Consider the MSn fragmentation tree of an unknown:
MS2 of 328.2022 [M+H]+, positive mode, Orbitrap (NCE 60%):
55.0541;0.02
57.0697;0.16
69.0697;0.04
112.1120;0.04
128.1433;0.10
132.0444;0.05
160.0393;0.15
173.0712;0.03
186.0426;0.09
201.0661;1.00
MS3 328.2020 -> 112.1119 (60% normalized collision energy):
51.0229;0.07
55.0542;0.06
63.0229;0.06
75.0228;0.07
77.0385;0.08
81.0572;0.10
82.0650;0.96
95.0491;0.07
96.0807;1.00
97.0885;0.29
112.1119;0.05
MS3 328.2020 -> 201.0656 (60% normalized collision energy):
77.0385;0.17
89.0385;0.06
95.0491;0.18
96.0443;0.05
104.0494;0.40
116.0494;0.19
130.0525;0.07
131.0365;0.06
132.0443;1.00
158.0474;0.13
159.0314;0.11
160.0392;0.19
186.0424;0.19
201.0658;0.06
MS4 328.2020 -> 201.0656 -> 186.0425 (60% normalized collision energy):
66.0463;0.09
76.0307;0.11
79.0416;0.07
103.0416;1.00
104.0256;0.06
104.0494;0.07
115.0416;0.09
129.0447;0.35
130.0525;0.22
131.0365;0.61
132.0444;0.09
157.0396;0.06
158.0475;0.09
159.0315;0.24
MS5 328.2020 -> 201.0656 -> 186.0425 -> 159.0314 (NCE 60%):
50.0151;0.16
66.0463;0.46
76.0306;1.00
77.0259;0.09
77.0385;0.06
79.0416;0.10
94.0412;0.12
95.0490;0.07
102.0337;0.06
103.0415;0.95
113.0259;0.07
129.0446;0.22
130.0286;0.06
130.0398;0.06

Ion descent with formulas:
C19H26N3O2+ -(C12H12N2O2)-> C7H14N+
C19H26N3O2+ -(C8H17N)-> C11H9N2O2+ -(CH3)-> C10H6N2O2+ -(CHN)-> C9H5NO2+
Which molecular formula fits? C19H25N3O2. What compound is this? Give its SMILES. Cn1ccc2ccc(NC(=O)N3CCC(C(C)(C)C)C3)cc2c1=O.
